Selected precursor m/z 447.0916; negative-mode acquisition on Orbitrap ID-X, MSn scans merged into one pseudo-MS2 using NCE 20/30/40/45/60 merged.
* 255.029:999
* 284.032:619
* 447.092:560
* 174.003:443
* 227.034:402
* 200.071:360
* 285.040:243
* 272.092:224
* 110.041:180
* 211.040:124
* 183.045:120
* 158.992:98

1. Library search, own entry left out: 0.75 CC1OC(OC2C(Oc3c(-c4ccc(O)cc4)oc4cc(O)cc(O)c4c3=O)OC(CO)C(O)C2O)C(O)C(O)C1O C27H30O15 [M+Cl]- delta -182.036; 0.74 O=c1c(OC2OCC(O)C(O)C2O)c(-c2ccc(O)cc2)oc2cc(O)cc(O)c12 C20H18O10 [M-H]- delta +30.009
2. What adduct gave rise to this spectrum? [M-H]-
3. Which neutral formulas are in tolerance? C28H17ClN2O2 (+2.3 ppm), C21H20O11 (-3.8 ppm), C16H17N8O6P (-4.4 ppm); 176 CHNOPSFCl formulas within 5 ppm
4. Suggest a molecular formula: C21H20O11
5. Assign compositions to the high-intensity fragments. 285.040 C15H9O6-, 284.032 C15H8O6-, 255.029 C14H7O5-
6. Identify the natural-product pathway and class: Shikimates and Phenylpropanoids / Flavonoids
7. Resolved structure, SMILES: O=c1c(OC2OC(CO)C(O)C(O)C2O)c(-c2ccc(O)cc2)oc2cc(O)cc(O)c12
8. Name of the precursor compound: Astragalin
9. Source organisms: Camellia sinensis, Phaseolus vulgaris, among others
